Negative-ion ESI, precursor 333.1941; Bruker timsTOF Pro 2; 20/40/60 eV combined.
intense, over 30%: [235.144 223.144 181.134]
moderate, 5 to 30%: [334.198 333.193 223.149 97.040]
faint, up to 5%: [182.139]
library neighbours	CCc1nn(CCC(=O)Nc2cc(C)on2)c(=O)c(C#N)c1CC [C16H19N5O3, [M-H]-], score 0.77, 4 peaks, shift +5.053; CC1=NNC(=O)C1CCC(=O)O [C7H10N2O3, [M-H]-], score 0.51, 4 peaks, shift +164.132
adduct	[M-H]-
neutral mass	334.2005
formula	C17H26N4O3
precursor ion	C17H25N4O3-
fragments	235.144 C13H19N2O2-, 223.144 C12H19N2O2-, 181.134 C10H17N2O-, 97.040 C4H5N2O-
name	N-(cyclopropylmethyl)-1-[4-(3-methyl-1,2,4-oxadiazol-5-yl)butanamido]cyclopentane-1-carboxamide
smiles	Cc1noc(CCCC(=O)NC2(C(=O)NCC3CC3)CCCC2)n1
